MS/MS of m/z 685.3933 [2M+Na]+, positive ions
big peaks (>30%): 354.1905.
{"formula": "C17H25N5O2", "precursor_ion": "C34H50N10NaO4+", "fragments": "354.1905 C17H25N5NaO2+", "instrument": "Bruker timsTOF Pro 2", "collision_energy": "20 eV", "ccs": "265.1"}
